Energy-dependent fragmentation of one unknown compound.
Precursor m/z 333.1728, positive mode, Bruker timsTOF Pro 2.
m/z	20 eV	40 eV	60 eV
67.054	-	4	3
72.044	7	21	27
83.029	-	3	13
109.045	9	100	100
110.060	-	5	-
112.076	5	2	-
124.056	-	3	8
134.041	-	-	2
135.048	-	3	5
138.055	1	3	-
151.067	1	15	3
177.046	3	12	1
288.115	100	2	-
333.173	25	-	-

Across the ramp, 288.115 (C15H15FN3O2+) is the base peak at the low end and 109.045 (C7H6F+) at the high end.
1. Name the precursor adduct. [M+H]+
2. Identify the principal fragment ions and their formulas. 288.115 C15H15FN3O2+; 177.046 C9H6FN2O+; 151.067 C8H8FN2+; 109.045 C7H6F+; 72.044 C3H6NO+
3. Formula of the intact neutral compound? C17H21FN4O2
4. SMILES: CN(C)C(=O)N1CCC(c2nc(Cc3ccc(F)cc3)no2)CC1
